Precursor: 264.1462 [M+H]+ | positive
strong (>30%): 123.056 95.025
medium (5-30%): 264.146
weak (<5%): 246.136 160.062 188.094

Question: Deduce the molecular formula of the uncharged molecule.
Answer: C12H17N5O2
Question: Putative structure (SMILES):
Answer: CCn1ccc(C(=O)Nc2cnn(CCOC)c2)n1
Question: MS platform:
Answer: Bruker timsTOF Pro 2
Question: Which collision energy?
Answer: stepped 20/40/60 eV
Question: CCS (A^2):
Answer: 165.6
